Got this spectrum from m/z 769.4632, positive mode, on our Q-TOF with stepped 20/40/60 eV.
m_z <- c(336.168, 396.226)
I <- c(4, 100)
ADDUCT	[2M+Na]+
FORMULA	C21H31N3O3
FRAGMENTS	396.226 C21H31N3NaO3+; 336.168 C18H23N3NaO2+
RDBE	8
GROUPS	amide; pyridine; pyrrolidine
SMILES	CCCOC1(CNC(=O)C2CCCN2C(=O)c2ccccn2)CCCCC1
